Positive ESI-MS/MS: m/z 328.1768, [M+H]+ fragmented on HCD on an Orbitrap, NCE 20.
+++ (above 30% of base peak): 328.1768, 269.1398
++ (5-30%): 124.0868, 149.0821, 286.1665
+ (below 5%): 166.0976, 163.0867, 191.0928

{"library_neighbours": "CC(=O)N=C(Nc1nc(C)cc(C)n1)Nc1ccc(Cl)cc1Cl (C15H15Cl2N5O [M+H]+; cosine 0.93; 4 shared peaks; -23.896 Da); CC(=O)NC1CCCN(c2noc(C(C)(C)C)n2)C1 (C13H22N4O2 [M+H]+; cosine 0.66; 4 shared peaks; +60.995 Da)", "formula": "C17H21N5O2", "fragments": "286.1665 C15H20N5O+; 269.1398 C15H17N4O+; 149.0821 C7H9N4+; 124.0868 C6H10N3+", "smiles": "CCOc1ccc(NC(=NC(C)=O)Nc2nc(C)cc(C)n2)cc1"}
